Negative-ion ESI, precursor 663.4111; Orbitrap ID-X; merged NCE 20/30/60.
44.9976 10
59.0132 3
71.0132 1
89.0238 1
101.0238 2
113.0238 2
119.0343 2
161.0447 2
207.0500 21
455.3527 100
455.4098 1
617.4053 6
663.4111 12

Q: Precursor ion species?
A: [M+HCOO]-
Q: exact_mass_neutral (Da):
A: 618.4132
Q: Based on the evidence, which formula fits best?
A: C36H58O8
Q: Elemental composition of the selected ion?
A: C37H59O10-
Q: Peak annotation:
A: 617.4053 C36H57O8-; 455.3527 C30H47O3-; 207.0500 C7H11O7-; 59.0132 C2H3O2-; 44.9976 CHO2-
Q: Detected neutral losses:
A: CH2O2 (formic acid from the adduct) to 617.4053
Q: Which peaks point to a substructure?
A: 59.0132 = acetate or sugar cross-ring ion
Q: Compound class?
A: Prenol lipids
Q: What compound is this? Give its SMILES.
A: CC1(C)CCC2(C(=O)OC3OC(CO)C(O)C(O)C3O)CCC3(C)C(=CCC4C5(C)CCC(O)C(C)(C)C5CCC43C)C2C1
Q: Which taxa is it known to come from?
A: Panax japonicus, Hemsleya macrosperma, among others
